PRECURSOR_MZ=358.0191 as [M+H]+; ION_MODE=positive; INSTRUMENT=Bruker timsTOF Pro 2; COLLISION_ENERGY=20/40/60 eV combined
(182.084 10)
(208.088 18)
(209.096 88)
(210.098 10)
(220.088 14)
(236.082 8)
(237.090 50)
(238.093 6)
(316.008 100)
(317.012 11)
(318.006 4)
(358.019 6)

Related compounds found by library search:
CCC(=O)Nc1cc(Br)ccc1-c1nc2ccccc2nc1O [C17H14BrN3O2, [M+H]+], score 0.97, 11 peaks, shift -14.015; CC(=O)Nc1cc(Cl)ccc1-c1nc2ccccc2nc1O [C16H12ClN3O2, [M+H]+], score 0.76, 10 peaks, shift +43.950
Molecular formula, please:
C16H12BrN3O2
Product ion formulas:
316.008 C14H11BrN3O+; 236.082 C14H10N3O+; 220.088 C14H10N3+; 208.088 C13H10N3+
Output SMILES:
CC(=O)Nc1cc(Br)ccc1-c1nc2ccccc2nc1O
Putative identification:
N-[5-bromo-2-(3-hydroxyquinoxalin-2-yl)phenyl]acetamide
